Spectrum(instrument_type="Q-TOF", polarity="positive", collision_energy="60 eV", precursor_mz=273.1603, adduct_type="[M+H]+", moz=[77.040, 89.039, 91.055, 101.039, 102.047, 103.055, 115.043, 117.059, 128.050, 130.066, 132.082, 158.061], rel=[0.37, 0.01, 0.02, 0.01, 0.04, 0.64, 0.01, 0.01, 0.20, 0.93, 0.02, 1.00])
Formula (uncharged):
C16H20N2O2
Identify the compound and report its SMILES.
CCC1(CNC(=O)c2cn(C)c3ccccc23)COC1
What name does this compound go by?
N-[(3-ethyloxetan-3-yl)methyl]-1-methyl-1H-indole-3-carboxamide
